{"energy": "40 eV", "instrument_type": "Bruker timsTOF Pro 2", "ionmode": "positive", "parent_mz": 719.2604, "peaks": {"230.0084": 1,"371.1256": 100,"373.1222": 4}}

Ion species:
[2M+Na]+
From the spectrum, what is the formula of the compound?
C17H21ClN4O2
Common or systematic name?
N-({6-chloroimidazo[1,2-a]pyridin-2-yl}methyl)-6-oxa-9-azaspiro[4.5]decane-9-carboxamide
Deduced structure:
O=C(NCc1cn2cc(Cl)ccc2n1)N1CCOC2(CCCC2)C1
